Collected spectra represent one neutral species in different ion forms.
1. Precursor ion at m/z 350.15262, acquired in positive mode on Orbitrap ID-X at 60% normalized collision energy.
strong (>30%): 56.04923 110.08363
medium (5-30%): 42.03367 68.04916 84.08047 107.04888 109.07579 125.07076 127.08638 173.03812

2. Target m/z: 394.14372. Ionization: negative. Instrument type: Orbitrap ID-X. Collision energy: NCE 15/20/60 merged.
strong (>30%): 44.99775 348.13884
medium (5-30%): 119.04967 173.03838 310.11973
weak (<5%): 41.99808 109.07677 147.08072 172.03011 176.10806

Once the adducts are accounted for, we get 349.1453 from 350.15262 as [M+H]+, 349.1455 from 394.14372 as [M+HCOO]-.
Assigned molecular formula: C17H23N3O3S. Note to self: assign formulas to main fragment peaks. from the [M+H]+ precursor, 173.03812 C6H9N2O2S+, 110.08363 C6H10N2+, 109.07579 C6H9N2+, 68.04916 C4H6N+, 56.04923 C3H6N+. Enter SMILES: Cc1nn(C)c(C)c1S(=O)(=O)N1CCC(c2ccc(O)cc2)CC1.
